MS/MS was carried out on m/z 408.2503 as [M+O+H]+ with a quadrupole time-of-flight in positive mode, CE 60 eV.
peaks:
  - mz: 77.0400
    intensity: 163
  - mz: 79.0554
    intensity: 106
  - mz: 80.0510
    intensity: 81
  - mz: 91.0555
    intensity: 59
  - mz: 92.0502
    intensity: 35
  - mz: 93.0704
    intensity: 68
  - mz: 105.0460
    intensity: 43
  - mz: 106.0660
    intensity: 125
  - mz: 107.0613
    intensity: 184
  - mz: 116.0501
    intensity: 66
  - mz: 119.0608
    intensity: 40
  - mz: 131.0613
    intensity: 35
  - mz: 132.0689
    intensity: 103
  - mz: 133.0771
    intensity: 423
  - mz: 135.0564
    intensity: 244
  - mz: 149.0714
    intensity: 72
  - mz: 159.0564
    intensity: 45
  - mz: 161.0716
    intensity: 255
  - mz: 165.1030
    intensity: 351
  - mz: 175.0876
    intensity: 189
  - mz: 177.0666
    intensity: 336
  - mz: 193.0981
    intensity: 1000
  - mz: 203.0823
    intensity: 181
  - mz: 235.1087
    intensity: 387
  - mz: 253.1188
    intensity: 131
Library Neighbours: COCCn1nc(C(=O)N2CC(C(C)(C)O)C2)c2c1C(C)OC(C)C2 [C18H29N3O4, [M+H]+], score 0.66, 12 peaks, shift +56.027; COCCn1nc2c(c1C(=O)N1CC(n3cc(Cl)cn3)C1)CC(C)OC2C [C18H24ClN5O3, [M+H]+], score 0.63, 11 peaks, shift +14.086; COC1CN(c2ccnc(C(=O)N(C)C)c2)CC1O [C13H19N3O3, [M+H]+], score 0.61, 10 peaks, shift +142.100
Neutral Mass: 391.2471
Candidate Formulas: C24H32F3N (-1.5 ppm), C21H33N3O4 (+2.6 ppm), C17H29N9O2 (+9.4 ppm), C13H32F3N7O3 (-9.6 ppm), C24H35ClFN (+10.0 ppm); 34 CHNOPSFCl formulas within 10 ppm
Formula: C21H33N3O4
Fragments: 235.1087 C12H15N2O3+; 193.0981 C10H13N2O2+; 133.0771 C8H9N2+
Groups: amide; alcohol; methoxy; piperidine; pyrazole
Smiles: COCCn1nc(C(=O)N2CCC(O)(C3CCC3)CC2)c2c1C(C)OC(C)C2
